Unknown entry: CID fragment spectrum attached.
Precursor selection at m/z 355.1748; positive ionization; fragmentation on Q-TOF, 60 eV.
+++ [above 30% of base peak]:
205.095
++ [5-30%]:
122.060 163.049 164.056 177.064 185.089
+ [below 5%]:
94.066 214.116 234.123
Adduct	[M+H]+
Formula	C17H21F3N4O
Smiles	Cc1cc(C)c(C(=O)N2CCCC(c3nc(C(F)(F)F)cn3C)C2)[nH]1
